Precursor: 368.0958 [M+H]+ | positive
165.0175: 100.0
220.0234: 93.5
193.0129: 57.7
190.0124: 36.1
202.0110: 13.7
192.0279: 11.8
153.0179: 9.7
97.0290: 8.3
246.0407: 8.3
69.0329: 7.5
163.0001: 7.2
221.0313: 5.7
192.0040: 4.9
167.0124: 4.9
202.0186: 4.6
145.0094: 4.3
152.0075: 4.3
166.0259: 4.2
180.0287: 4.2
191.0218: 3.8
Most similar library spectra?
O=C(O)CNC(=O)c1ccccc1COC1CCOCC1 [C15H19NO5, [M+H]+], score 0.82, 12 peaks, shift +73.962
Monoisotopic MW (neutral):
367.0890
What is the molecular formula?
C17H18FNO5S
Notes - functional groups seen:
ester; amide; methoxy; benzene ring; thiophene; aryl fluoride
Propose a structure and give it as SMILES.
s1c(C(=O)NC2(C(=O)OC)CCOC2)c(COC)c2c(F)cccc12
MS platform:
Bruker timsTOF Pro 2
Collision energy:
60 eV
CCS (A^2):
178.2
